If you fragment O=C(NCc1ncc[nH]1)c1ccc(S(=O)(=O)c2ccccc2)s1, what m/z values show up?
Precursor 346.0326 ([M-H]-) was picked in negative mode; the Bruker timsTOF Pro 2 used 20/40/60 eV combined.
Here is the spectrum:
major, >30%: 122.036 / 141.001 / 222.989 / 265.996
moderate, 5-30%: 77.040 / 80.980 / 204.022 / 346.034
minor, <5%: 93.035 / 96.974
Collision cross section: 181.2
